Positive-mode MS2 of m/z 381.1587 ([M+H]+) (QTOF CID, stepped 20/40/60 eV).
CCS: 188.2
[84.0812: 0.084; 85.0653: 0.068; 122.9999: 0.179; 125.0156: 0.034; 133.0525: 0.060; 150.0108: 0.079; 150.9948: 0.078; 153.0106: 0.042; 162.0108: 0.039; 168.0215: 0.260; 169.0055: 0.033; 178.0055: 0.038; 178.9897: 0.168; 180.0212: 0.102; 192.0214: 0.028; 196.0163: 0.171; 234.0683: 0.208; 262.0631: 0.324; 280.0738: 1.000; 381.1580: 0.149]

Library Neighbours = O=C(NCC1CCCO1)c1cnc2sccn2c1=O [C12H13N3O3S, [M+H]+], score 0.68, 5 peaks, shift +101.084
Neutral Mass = 380.1503
Formula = C19H25ClN2O4
Fragments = 280.0738 C14H15ClNO3+; 262.0631 C14H13ClNO2+; 234.0683 C13H13ClNO+; 196.0163 C9H7ClNO2+; 180.0212 C9H7ClNO+; 178.9897 C9H4ClO2+; 168.0215 C8H7ClNO+; 122.9999 C7H4Cl+
Rdbe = 8
Smiles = CC1(CO)CCN1C(=O)Cc1c(Cl)cccc1C(=O)N1CCC1(C)CO
